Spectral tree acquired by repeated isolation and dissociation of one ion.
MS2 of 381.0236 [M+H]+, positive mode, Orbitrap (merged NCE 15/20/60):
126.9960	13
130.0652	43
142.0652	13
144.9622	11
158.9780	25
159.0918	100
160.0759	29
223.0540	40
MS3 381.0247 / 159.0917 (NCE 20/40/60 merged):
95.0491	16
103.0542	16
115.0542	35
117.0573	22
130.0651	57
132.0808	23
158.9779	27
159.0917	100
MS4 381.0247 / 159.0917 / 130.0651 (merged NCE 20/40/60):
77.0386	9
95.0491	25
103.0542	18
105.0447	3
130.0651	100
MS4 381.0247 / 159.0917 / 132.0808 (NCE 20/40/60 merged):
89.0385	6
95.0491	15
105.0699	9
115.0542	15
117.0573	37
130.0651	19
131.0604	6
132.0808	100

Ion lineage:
C15H14ClN4O2S2+, minus C5H3ClN2O2S2 gives C10H11N2+, minus CH3N gives C9H8N+
C15H14ClN4O2S2+, minus C5H3ClN2O2S2 gives C10H11N2+, minus CHN gives C9H10N+
{"formula": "C15H13ClN4O2S2", "smiles": "NCCc1cn(S(=O)(=O)c2c(Cl)nc3sccn23)c2ccccc12"}
